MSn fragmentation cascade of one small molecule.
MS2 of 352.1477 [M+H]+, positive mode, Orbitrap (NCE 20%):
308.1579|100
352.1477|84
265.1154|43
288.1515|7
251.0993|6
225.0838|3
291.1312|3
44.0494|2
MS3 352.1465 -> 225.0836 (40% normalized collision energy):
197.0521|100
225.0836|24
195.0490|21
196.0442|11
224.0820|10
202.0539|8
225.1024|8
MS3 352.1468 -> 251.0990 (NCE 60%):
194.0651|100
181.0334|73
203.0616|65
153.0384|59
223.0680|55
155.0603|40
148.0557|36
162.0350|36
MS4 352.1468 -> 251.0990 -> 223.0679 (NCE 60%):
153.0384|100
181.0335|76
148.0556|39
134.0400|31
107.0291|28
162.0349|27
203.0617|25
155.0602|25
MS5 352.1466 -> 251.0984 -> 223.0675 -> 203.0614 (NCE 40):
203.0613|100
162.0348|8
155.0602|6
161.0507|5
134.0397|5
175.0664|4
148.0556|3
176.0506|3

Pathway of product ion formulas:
C17H20F2N3O3+ -(C6H9NO2)-> C11H11F2N2O+
C17H20F2N3O3+ -(C4H7NO2)-> C13H13F2N2O+ -(C2H4)-> C11H9F2N2O+
1. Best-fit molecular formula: C17H19F2N3O3
2. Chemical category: Quinoline carboxylic acids
3. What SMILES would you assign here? CCn1cc(C(=O)O)c(=O)c2cc(F)c(N3CCNC(C)C3)c(F)c21
4. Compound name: lomefloxacin
